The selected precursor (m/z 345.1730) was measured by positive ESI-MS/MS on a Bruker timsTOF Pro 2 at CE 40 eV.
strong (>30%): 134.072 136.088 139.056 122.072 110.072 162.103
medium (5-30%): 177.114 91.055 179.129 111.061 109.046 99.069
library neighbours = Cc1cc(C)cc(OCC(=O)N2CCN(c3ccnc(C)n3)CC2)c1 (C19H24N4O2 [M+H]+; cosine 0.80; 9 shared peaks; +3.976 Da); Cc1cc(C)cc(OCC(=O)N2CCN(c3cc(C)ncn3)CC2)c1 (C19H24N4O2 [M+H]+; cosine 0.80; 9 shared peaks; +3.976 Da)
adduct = [M+H]+
candidate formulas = C18H21FN4O2 (+2.5 ppm), C10H26ClFN8S (-4.8 ppm), C13H24N6O3S (+7.7 ppm), C11H26FN4O5P (+9.4 ppm); 54 CHNOPSFCl formulas within 10 ppm
formula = C18H21FN4O2
precursor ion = C18H22FN4O2+
fragments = 179.129 C9H15N4+; 139.056 C8H8FO+; 110.072 C5H8N3+
diagnostic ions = 109.046 = fluorobenzyl
groups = amide; benzene ring; piperazine; pyrimidine; aryl fluoride
smiles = Cc1ccnc(N2CCN(C(=O)C(C)Oc3ccccc3F)CC2)n1
